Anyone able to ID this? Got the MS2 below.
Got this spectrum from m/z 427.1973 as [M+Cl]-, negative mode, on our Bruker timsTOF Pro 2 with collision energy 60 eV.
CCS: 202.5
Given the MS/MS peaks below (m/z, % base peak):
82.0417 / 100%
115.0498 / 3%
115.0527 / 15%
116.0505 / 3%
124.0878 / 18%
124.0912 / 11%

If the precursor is [M+Cl]-, then M = 427.1973 - 34.9694 = 392.2279 Da.
Formula: C17H28N8O3, -1.4 ppm, RDBE 8 (one of 51 candidates at 10 ppm).
Sub-formulas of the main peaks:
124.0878 C6H10N3-, loss of C11H18ClN5O3
115.0527 C4H7N2O2-, loss of C13H21ClN6O
82.0417 C3H4N3-, loss of C14H24ClN5O3
Verdict: C(C)(C)n1nccc1NC(=O)NCC(O)CNC(=O)Nc1ccnn1C(C)C (formula C17H28N8O3).
